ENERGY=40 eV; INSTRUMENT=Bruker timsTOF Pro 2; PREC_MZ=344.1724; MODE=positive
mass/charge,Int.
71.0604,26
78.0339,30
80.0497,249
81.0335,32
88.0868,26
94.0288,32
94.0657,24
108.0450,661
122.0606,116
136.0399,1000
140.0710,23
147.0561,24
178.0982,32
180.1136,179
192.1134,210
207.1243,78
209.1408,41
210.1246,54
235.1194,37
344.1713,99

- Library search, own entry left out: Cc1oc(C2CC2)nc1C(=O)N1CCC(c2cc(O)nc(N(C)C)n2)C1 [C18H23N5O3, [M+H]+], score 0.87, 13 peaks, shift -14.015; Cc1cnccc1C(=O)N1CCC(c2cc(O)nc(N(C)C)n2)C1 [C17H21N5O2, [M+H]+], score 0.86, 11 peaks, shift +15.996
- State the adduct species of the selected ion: [M+H]+
- Exact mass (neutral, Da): 343.1644
- Give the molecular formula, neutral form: C17H21N5O3
- Which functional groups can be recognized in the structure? amide; pyrrolidine; pyrimidine
- Structural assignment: CN(C)c1nc(O)cc(C2CCN(C(=O)c3ncoc3C3CC3)C2)n1
